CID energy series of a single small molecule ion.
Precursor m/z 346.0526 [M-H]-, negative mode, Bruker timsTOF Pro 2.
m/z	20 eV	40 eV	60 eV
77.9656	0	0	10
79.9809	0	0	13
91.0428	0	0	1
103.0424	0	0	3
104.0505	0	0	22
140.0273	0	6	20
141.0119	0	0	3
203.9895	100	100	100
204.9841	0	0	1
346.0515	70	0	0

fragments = 203.9895 C7H7ClNO2S-; 104.0505 C7H6N-; 79.9809 H2NO2S-
formula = C14H18ClNO5S
smiles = Cc1ccc(S(=O)(=O)NCC2(C(=O)O)CCOCC2)cc1Cl
